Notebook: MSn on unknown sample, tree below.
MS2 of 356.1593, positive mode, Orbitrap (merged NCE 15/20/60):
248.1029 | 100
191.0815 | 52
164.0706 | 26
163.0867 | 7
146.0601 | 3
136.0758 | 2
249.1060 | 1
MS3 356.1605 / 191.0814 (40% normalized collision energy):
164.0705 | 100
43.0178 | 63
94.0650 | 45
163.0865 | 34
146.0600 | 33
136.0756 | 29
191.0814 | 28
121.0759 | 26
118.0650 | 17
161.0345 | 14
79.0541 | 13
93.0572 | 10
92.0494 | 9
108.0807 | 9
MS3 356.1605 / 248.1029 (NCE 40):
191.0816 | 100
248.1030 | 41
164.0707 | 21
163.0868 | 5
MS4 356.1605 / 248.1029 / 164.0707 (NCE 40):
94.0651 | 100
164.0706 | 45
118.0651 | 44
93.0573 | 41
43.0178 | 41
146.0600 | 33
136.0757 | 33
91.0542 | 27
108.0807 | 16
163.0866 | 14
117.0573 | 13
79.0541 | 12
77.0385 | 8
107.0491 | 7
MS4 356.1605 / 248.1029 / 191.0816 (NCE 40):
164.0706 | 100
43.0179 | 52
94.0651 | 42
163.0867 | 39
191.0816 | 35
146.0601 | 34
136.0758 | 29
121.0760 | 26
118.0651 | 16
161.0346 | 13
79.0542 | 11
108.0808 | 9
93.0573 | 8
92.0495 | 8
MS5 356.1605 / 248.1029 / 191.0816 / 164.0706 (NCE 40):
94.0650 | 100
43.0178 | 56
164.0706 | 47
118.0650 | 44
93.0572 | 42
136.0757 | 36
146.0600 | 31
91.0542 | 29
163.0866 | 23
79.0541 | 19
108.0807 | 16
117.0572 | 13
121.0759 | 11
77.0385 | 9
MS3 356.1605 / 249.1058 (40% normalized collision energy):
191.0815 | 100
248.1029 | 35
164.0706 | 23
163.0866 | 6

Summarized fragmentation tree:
C19H22N3O4+, minus C9H11NO2 gives C10H11N2O2+
C19H22N3O4+, minus C7H8O gives C12H14N3O3+, minus C2H3NO gives C10H11N2O2+, minus CHN gives C9H10NO2+
adduct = [M+H]+
formula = C19H21N3O4
smiles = COc1ccc(C2=C(C(C)=O)C(C)Nc3c2c(=O)n(C)c(=O)n3C)cc1
